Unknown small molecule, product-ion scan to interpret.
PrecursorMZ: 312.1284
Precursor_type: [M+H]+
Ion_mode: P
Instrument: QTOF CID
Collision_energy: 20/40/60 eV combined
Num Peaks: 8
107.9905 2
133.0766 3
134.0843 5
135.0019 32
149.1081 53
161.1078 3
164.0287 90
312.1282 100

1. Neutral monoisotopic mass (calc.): 311.1205
2. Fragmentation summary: 164.0287 C7H6N3S+; 161.1078 C10H13N2+; 149.1081 C9H13N2+; 135.0019 C6H3N2S+; 134.0843 C8H10N2+
3. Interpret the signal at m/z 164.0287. C7H6N3S+
4. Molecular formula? C16H17N5S
5. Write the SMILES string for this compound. Cn1c(C2CC2)nc2c1CCN(c1ncnc3ccsc13)C2
6. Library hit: 2-cyclopropyl-1-methyl-5-{thieno[3,2-d]pyrimidin-4-yl}-1H,4H,5H,6H,7H-imidazo[4,5-c]pyridine
